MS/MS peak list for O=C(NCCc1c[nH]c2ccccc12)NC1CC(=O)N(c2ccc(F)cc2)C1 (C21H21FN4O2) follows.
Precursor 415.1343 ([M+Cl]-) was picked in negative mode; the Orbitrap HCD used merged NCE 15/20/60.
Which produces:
159.0920;33 C10H11N2- / 176.0508;27 / 202.0974;31 C11H12N3O- / 379.1562;50 C21H20FN4O2- / 415.1332;100
